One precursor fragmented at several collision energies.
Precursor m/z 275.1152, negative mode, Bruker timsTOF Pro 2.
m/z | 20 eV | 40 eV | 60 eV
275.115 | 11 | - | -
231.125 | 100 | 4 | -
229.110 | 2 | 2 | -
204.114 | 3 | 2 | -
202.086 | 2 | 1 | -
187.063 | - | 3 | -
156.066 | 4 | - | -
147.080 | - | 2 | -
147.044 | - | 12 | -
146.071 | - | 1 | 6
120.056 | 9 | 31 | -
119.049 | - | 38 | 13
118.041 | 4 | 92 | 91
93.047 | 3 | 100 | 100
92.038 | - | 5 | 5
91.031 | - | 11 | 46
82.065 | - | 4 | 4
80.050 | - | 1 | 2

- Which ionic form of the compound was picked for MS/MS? [M-H]-
- Neutral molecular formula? C13H16N4O3
- Please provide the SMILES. CCCCC(NC(=O)c1cnc2cccnn12)C(=O)O
